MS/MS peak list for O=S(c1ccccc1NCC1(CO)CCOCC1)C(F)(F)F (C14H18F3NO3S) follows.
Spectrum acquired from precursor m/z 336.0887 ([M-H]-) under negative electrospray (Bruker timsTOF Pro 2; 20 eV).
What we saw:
strong (over 30%)	336.089 [C14H17F3NO3S-], 218.065 [C12H12NOS-], 266.086 [C13H16NO3S-]
medium (5 to 30%)	152.017 [C7H6NOS-], 288.069 [C13H13F3NOS-], 220.079, 188.054
weak (up to 5%)	218.119 [C13H16NO2-]
